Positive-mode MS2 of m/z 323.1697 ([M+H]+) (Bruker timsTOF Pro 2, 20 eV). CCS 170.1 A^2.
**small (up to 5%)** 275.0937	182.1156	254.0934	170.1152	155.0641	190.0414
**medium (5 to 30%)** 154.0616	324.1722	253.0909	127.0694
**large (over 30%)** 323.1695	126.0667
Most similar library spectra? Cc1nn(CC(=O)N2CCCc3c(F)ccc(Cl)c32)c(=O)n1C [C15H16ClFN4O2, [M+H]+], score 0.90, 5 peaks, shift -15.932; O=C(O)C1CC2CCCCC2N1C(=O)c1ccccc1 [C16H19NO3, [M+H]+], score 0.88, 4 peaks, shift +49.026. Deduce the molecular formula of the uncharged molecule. C13H21F3N4O2. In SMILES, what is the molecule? N(CC(C)(C)C)(CC(F)(F)F)C(=O)Cn1nc(C)n(C)c1=O.
